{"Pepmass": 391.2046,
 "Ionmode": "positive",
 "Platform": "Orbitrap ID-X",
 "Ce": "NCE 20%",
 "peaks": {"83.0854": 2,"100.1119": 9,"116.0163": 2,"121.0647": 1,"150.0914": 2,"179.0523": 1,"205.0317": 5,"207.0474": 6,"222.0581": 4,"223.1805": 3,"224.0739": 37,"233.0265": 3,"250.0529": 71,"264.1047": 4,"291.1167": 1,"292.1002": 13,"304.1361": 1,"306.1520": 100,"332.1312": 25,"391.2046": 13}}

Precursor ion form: [M+H]+
Candidate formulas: C19H32FO5P (+0.5 ppm), C21H30N2O3S (-1.0 ppm), C14H24F6N6 (+1.7 ppm), C21H27F5O (-2.3 ppm), C29H26O (-2.7 ppm); 40 CHNOPSFCl formulas within 5 ppm
What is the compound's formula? C21H30N2O3S
Structure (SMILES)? COc1ccccc1C1C(C(=O)NC(C)C)SCC(=O)N1C1CCCCC1
